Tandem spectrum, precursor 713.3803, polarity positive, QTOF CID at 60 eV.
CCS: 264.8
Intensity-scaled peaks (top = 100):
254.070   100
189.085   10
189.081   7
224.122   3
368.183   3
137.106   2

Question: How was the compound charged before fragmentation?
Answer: [2M+Na]+
Question: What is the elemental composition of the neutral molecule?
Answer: C18H24FN5O
Question: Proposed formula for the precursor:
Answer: C36H48F2N10NaO2+
Question: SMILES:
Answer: C(=O)(NC(c1cccc(F)c1)c1nccn1C)N1CCCN(C)CC1
Question: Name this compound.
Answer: N-[(3-fluorophenyl)(1-methyl-1H-imidazol-2-yl)methyl]-4-methyl-1,4-diazepane-1-carboxamide
